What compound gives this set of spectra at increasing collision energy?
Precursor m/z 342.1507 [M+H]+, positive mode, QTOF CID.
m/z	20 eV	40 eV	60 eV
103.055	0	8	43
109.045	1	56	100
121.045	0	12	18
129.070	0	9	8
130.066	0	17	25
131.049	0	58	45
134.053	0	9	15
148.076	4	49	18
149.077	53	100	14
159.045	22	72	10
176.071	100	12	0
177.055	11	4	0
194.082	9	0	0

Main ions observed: 177.055 C10H9O3+, 149.077 C10H10F+, 148.076 C9H10NO+, 134.053 C9H7F+, 131.049 C9H7O+, 121.045 C8H6F+, 109.045 C7H6F+, 103.055 C8H7+
Q: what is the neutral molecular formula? C20H20FNO3
Predicted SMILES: O=C(CCc1ccccc1C(=O)O)NC1(c2ccccc2F)CCC1
Compound: 2-(2-{[1-(2-fluorophenyl)cyclobutyl]carbamoyl}ethyl)benzoic acid
